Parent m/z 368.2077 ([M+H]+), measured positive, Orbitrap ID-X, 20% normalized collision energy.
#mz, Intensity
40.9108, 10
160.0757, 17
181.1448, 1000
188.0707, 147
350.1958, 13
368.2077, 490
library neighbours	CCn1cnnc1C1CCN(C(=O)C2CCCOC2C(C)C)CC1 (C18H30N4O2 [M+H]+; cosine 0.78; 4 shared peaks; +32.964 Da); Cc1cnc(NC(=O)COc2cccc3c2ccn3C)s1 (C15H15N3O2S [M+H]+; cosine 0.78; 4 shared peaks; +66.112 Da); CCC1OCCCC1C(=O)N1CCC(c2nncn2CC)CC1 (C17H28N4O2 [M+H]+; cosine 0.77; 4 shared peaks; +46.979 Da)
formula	C20H25N5O2
fragments	188.0707 C11H10NO2+; 181.1448 C9H17N4+
groups	amide; methoxy; benzene ring; indole; piperidine
smiles	CCn1cnnc1C1CCN(C(=O)Cc2c[nH]c3ccc(OC)cc23)CC1
